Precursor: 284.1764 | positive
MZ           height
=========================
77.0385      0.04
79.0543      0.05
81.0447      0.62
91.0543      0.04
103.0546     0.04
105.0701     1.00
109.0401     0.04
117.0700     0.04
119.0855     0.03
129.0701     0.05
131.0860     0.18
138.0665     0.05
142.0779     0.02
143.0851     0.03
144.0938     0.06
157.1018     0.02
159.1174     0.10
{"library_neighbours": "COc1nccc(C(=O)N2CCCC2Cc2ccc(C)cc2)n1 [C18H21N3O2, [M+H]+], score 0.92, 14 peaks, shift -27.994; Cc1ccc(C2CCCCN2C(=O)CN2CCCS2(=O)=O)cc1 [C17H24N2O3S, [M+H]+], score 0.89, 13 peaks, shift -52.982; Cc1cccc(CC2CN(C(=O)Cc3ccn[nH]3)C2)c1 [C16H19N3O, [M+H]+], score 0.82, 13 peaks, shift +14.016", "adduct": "[M+H]+", "neutral_mass": "283.1685", "formula": "C17H21N3O", "smiles": "Cc1ccc(CC2CCCN2C(=O)Cn2cccn2)cc1", "name": "1-{2-[(4-methylphenyl)methyl]pyrrolidin-1-yl}-2-(1H-pyrazol-1-yl)ethan-1-one", "instrument": "Bruker timsTOF Pro 2", "collision_energy": "40 eV", "ccs": "160.0"}
